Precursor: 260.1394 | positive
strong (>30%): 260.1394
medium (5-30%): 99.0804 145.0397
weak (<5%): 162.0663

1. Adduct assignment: [M+H]+
2. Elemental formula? C14H17N3O2
3. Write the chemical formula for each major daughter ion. 162.0663 C8H8N3O+; 145.0397 C8H5N2O+; 99.0804 C6H11O+
4. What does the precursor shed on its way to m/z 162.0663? C6H10O
5. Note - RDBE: 8
6. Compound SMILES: CC1OCCC1(C)NC(=O)c1cccc2[nH]ncc12
7. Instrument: Orbitrap ID-X
8. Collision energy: 15% (normalized)
